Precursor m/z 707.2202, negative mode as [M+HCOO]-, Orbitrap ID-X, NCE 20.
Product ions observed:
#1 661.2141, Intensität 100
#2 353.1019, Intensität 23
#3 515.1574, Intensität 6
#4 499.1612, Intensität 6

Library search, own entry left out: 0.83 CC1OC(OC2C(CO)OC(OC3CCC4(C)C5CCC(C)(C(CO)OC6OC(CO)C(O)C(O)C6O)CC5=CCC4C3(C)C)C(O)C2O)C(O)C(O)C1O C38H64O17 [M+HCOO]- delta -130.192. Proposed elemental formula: C32H38O15. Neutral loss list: CH2O2 (formic acid from the adduct) to 661.2141. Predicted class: Phenylpropanoids and polyketides > Flavonoids. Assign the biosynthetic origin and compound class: Shikimates and Phenylpropanoids > Flavonoids. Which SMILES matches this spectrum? CC(C)=CCc1c(OC2OC(CO)C(O)C(O)C2O)cc(O)c2c(=O)c(OC3OC(C)C(O)C(O)C3O)c(-c3ccc(O)cc3)oc12. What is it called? Epimedoside A. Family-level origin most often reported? Berberidaceae.
